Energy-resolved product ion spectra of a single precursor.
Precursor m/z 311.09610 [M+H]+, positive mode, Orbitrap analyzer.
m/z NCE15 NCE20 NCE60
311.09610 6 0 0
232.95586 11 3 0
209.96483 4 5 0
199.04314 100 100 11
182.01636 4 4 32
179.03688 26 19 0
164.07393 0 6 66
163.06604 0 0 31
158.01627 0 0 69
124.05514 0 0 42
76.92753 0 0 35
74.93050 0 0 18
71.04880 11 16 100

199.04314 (C9H9ClFN2+) is most intense at low collision energy but is overtaken by 71.04880 (C4H7O+) at high collision energy.
FRAGMENTS: 199.04314 C9H9ClFN2+, 179.03688 C9H8ClN2+, 164.07393 C9H9FN2+, 163.06604 C9H8FN2+, 71.04880 C4H7O+
FORMULA: C15H16ClFN2O2
SMILES: Fc1cccc(Cl)c1CCc1noc(CC2CCCO2)n1
